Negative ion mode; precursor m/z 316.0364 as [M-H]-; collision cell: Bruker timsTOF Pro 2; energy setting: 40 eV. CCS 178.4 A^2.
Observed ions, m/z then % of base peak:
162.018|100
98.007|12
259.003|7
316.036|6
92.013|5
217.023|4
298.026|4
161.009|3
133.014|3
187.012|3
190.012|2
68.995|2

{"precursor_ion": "C12H9F3N3O2S-", "formula": "C12H10F3N3O2S", "rdbe": "8", "groups": "amide; pyridine; thiazole; trifluoromethyl", "smiles": "Cc1csc(CNC(=O)c2ccc(C(F)(F)F)[nH]c2=O)n1"}
